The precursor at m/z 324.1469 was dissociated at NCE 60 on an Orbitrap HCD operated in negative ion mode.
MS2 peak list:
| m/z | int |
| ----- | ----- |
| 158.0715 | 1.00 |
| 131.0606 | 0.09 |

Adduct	[M-H]-
Candidate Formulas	C17H19N5O2 (+0.9 ppm), C15H24N3O3P (-4.2 ppm), C16H24ClN3O2 (-4.7 ppm); 15 CHNOPSFCl formulas within 5 ppm
Formula	C17H19N5O2
Groups	amide; imidazole
Smiles	c1(C(=O)Nc2cc(C(C)(C)C)no2)ccc2nc(C3CC3)cn2n1
